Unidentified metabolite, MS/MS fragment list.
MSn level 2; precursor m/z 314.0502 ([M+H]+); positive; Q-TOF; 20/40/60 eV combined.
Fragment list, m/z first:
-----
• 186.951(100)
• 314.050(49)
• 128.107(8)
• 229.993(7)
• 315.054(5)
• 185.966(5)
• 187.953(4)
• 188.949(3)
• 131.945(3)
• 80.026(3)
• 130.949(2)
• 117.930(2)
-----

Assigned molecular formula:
C12H16BrN3O2
Structural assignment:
Cc1n[nH]c(C(=O)N2CCOC3CCCC32)c1Br
